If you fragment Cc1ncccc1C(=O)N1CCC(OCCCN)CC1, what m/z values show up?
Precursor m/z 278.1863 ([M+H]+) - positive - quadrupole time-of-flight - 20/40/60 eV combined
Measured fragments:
strong (>30%): 92.050 120.045 203.119 278.187
medium (5-30%): 191.119
weak (<5%): 122.061 195.114
Ion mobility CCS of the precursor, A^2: 165.7
